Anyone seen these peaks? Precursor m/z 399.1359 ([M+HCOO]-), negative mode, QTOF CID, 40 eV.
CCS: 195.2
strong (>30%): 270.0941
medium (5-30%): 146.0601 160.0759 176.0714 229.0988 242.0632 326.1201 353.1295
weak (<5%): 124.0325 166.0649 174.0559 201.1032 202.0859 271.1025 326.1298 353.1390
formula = C20H19FN2O3
smiles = O=C(NC1CC1)c1ccc(C(=O)N2CCOc3ccc(F)cc3C2)cc1
